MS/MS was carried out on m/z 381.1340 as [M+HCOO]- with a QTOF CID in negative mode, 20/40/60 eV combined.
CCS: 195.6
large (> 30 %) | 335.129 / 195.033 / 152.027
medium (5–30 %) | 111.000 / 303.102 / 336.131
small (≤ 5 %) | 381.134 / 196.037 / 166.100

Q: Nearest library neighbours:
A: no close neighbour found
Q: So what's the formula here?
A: C16H21ClN4O2
Q: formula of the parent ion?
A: C17H22ClN4O4-
Q: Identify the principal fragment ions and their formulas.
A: 335.129 C16H20ClN4O2-, 303.102 C15H16ClN4O-, 195.033 C9H8ClN2O-, 152.027 C8H7ClN-, 111.000 C6H4Cl-
Q: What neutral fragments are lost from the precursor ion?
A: CH2O2 (formic acid from the adduct) to 335.129
Q: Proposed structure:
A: C(Cc1ccnn1C)NC(=O)NC(COC)c1ccc(Cl)cc1
Q: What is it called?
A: 1-[1-(4-chlorophenyl)-2-methoxyethyl]-3-[2-(1-methyl-1H-pyrazol-5-yl)ethyl]urea
